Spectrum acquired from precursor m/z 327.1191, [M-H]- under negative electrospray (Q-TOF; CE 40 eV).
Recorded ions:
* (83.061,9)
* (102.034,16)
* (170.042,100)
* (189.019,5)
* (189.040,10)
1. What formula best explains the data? C13H15F3N6O
2. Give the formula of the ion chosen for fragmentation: C13H14F3N6O-
3. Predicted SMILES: CCCn1nnnc1Cn1nc(C2CC2)cc(C(F)(F)F)c1=O
